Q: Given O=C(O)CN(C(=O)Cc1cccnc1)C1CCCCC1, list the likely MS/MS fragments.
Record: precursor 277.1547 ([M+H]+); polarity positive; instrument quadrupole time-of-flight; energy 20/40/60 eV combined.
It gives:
S, above 30% of base peak | 93.0575, 120.0448, 138.0556, 277.1554
M, 5-30% | 92.0496, 112.1127, 149.0717, 158.1181, 195.0772
W, below 5% | 65.0388
